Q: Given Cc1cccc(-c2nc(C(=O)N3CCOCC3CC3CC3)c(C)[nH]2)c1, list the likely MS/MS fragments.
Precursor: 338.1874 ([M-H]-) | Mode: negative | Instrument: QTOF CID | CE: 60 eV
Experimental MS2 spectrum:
170.086 -> I=15 "C11H10N2-"
171.093 -> I=100 "C11H11N2-"
196.088 -> I=9 "C12H10N3-"
CCS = 188.3
